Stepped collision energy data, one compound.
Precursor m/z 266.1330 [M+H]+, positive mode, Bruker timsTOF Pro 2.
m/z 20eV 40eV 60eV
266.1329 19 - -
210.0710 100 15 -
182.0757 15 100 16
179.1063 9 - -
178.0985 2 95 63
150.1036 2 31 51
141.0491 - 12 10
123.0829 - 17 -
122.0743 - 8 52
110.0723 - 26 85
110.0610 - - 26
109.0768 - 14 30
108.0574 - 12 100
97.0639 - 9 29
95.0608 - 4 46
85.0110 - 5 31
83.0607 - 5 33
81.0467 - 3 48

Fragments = 210.0710 C9H12N3OS+, 182.0757 C8H12N3S+, 178.0985 C9H12N3O+, 150.1036 C8H12N3+, 110.0723 C5H8N3+, 109.0768 C6H9N2+, 95.0608 C5H7N2+, 85.0110 C4H5S+
Formula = C13H19N3OS
Name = 1-(1-methyl-1H-pyrazol-4-yl)-3-[(2-methylprop-2-en-1-yl)sulfanyl]piperidin-2-one
Smiles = S(CC(=C)C)C1CCCN(c2cnn(C)c2)C1=O
